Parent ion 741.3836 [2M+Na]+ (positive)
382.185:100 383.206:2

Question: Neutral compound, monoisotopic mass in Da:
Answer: 359.1957
Question: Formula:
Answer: C18H25N5O3
Question: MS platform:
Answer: Bruker timsTOF Pro 2
Question: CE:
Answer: 20 eV
Question: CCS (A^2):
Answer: 255.0
